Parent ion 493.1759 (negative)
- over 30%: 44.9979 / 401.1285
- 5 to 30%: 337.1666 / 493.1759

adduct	[M+HCOO]-
formula	C21H28N4O5S
fragments	401.1285 C19H21N4O4S-, 337.1666 C19H21N4O2-, 44.9979 CHO2-
smiles	CCOC(=O)CNC(=O)NC1CCN(C2=NS(=O)(=O)C(c3ccc(C)cc3)=C2C)CC1
name	ETHYL N-({1-[4-METHYL-5-(4-METHYLPHENYL)-1,1-DIOXIDO-3-ISOTHIAZOLYL]-4-PIPERIDINYL}CARBAMOYL)GLYCINATE
instrument	Orbitrap ID-X
collision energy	NCE 15%
